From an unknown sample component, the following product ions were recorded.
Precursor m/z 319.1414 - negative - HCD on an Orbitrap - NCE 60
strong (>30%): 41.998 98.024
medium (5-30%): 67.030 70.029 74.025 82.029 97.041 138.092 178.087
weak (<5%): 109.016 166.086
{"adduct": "[M-H]-", "formula": "C15H20N4O4", "smiles": "C1CCCC1N1CC(C(=O)Nc2cnn(CC(=O)O)c2)CC1=O"}
